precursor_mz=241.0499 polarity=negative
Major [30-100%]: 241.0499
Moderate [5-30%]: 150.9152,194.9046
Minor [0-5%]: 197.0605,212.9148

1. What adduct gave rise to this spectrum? [M-H]-
2. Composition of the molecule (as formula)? C14H10O4
3. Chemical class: Phenylpropanoids and polyketides / 2-arylbenzofuran flavonoids
4. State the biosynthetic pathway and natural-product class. Shikimates and Phenylpropanoids > Isoflavonoids
5. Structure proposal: Oc1cc(O)cc(-c2cc3ccc(O)cc3o2)c1
6. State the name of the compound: Moracin M
7. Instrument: Orbitrap ID-X
8. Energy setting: 20% (normalized)
